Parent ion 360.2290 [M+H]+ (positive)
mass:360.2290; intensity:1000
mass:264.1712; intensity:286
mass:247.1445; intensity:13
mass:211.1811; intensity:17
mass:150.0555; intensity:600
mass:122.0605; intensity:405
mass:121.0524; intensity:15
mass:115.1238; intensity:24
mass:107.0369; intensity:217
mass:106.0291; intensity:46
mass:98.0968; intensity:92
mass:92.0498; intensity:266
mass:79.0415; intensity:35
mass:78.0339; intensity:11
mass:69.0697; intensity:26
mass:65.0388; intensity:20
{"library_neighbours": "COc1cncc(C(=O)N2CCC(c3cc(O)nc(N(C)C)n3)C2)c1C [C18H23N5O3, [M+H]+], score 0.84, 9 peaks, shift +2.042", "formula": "C20H29N3O3", "fragments": "264.1712 C14H22N3O2+, 150.0555 C8H8NO2+, 122.0605 C7H8NO+", "smiles": "COc1cncc(C(=O)N2CC(NC(=O)C3CC(C)C3)C(C)(C)C2)c1C", "instrument": "Bruker timsTOF Pro 2", "collision_energy": "stepped 20/40/60 eV", "ccs": "194.7"}
